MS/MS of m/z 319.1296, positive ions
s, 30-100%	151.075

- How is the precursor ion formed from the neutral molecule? [M+H]+
- Mass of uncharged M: 318.1216
- Assigned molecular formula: C16H18N2O5
- Main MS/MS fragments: 151.075 C9H11O2+
- Translate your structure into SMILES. COc1ccc(CNC(=O)c2cc(=O)c(OC)c[nH]2)cc1OC
- Instrument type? Orbitrap ID-X
- Which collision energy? NCE 15%
